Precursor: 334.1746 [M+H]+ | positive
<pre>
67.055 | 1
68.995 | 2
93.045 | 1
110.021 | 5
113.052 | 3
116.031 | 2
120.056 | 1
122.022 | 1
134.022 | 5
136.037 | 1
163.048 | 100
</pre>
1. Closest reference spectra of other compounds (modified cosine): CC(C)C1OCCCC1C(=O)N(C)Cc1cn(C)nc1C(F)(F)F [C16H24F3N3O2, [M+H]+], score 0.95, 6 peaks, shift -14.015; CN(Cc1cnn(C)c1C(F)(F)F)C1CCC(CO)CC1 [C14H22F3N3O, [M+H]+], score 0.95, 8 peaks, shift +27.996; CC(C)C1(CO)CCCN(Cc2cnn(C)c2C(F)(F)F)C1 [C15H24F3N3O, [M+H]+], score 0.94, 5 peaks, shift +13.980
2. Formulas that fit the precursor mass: C16H26F2NO2P (+1.2 ppm), C15H22F3N3O2 (+2.7 ppm), C10H20F5N7 (-8.1 ppm); 33 CHNOPSFCl formulas within 10 ppm
3. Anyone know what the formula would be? C15H22F3N3O2
4. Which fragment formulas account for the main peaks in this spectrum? 163.048 C6H6F3N2+, 134.022 C5H3F3N+
5. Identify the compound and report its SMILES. CC(C)C1OCCCC1C(=O)NCc1cn(C)nc1C(F)(F)F
6. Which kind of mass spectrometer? Bruker timsTOF Pro 2
7. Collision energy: 60 eV
